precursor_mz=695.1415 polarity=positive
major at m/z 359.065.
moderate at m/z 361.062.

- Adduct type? [2M+Na]+
- What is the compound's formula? C13H15F3N2O3S
- What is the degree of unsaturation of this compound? 6
- Instrument: Bruker timsTOF Pro 2
- CE: 40 eV
- CCS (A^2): 235.9
